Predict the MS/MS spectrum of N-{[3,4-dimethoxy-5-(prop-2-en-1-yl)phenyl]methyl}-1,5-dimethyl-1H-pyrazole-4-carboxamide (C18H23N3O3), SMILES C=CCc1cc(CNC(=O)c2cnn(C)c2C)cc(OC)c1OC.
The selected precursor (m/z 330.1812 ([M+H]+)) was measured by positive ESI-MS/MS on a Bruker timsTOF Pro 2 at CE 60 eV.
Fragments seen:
strong (>30%): 91.054 [C7H7+] 105.070 [C8H9+] 115.054 [C9H7+] 116.062 [C9H8+] 123.056 [C6H7N2O+] 129.070 [C10H9+] 133.065 [C9H9O+] 161.060 [C10H9O2+]
CCS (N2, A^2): 185.7
